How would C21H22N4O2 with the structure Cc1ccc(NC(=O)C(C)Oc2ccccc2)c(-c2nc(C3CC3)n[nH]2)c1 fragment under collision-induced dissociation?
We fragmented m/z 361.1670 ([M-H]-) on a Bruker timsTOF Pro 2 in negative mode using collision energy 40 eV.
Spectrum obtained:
93.035/720 C6H5O-,116.051/57 C8H6N-,200.083/92,211.087/33,212.108/151 C14H14NO-,213.115/999 C12H13N4-,223.099/274 C13H11N4-,225.116/52 C13H13N4-,239.131/189 C14H15N4-,249.116/62 C15H13N4-,267.126/485 C15H15N4O-,289.147/94 C18H17N4-
